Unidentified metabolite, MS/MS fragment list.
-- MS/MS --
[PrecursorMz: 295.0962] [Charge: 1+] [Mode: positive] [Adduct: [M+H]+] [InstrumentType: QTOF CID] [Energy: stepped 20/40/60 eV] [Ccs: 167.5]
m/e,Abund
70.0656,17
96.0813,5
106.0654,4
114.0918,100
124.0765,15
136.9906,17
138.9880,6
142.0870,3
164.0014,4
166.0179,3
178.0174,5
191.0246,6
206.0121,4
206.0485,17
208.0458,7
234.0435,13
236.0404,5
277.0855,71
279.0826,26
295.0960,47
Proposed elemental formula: C13H15ClN4O2. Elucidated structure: N#Cc1cnc(NC2CCCN(CCO)C2=O)c(Cl)c1.
